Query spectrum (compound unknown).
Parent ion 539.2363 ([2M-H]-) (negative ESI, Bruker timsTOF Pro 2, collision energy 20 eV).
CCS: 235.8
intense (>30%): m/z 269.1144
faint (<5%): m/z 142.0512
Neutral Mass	270.1216
Precursor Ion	C24H35N4O10-
Fragments	269.1144 C12H17N2O5-
Formula	C12H18N2O5
Rdbe	5
Groups	carboxylic acid; amide; lactam; morpholine
Smiles	CN1CC(C(=O)N2CCOC(CC(=O)O)C2)CC1=O
